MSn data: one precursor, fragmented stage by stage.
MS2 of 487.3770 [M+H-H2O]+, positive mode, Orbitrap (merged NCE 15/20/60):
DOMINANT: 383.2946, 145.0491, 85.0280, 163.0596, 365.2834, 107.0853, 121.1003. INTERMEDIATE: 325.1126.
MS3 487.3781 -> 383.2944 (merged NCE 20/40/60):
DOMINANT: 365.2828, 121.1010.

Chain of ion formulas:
C31H51O4+ -(C5H12O2)-> C26H39O2+
Identify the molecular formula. C31H52O5
Which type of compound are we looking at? Prenol lipids
Compound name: 25-MethoxyalisolA
Enter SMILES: COC(C)(C)C(O)C(O)CC(C)C1=C2CC(O)C3C4(C)CCC(=O)C(C)(C)C4CCC3(C)C2(C)CC1
